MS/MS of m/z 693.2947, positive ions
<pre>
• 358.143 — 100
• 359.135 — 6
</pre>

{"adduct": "[2M+Na]+", "formula": "C21H21NO3", "rdbe": "12", "instrument": "Bruker timsTOF Pro 2", "collision_energy": "60 eV", "ccs": "262.9"}
